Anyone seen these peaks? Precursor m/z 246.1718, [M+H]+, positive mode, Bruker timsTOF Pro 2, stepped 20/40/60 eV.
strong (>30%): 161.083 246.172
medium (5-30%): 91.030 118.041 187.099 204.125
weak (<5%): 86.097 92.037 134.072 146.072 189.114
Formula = C13H19N5
Groups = tertiary amine; aniline nitrogen; nitrile; piperazine; pyrimidine
Smiles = Cc1nc(C#N)cc(N2CCN(C(C)C)CC2)n1
